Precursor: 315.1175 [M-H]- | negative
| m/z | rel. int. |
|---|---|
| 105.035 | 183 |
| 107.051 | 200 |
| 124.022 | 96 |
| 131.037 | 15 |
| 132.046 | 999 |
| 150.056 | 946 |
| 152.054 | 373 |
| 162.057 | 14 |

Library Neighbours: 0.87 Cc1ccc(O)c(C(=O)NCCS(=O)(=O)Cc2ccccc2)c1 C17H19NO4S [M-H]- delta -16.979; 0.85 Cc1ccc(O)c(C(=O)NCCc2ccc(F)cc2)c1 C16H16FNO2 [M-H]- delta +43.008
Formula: C17H20N2O2S
Fragments: 152.054 C8H10NS-; 150.056 C8H8NO2-; 132.046 C8H6NO-; 124.022 C6H6NS-; 107.051 C7H7O-; 105.035 C7H5O-
Smiles: Cc1ccc(O)c(C(=O)NCCc2nc3c(s2)CCCC3)c1
Instrument: Bruker timsTOF Pro 2
Collision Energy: 40 eV
Ccs: 184.0
